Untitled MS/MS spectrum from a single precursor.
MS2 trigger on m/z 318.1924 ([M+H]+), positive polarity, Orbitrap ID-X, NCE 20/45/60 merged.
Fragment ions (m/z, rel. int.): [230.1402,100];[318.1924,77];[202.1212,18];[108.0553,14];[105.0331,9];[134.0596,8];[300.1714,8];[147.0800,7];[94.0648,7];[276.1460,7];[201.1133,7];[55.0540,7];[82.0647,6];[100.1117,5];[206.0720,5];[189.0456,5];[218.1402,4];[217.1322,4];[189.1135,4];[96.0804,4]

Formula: C16H23N5O2
Smiles: CC(C)OCC(=O)Nc1c(-c2cnn(C)c2)nc2n1CCCC2
